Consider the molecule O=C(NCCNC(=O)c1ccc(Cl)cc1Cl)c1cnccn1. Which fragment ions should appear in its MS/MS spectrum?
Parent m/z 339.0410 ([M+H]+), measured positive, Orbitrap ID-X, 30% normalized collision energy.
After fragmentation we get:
[149.0816, 22]  [150.0656, 37]  [172.9550, 100]  [215.9973, 34]
